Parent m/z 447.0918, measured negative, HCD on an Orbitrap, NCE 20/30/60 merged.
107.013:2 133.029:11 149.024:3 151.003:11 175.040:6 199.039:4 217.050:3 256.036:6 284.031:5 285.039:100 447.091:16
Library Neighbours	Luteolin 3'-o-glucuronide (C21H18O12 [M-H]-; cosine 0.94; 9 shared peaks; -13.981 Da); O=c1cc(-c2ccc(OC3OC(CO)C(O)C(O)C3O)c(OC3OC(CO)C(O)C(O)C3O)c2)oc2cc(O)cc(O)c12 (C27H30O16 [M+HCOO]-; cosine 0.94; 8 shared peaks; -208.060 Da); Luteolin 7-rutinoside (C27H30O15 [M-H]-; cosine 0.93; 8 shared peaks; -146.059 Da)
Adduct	[M-H]-
Neutral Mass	448.1006
Candidate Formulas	C14H16F3N8O4P (+1.5 ppm), C17H24F4O5S2 (-2.3 ppm), C19H13FN10OS (+2.7 ppm), C12H21N10O3PS2 (+3.0 ppm), C21H20O11 (-3.3 ppm); 175 CHNOPSFCl formulas within 5 ppm
Formula	C21H20O11
Fragments	285.039 C15H9O6-; 256.036 C14H8O5-; 175.040 C10H7O3-; 151.003 C7H3O4-; 133.029 C8H5O2-
Neutral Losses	C6H10O5 (an anhydrohexose) to 285.039
Class	Flavonoids / Flavonoid glycosides
Smiles	OC1C(CO)OC(Oc2ccc(-c3cc(=O)c4c(O)cc(O)cc4o3)cc2O)C(O)C1O
Name	luteolin-4'-o-glucoside
Reported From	Punica granatum, Pseudognaphalium affine, Phillyrea latifolia, Lathyrus pratensis and others
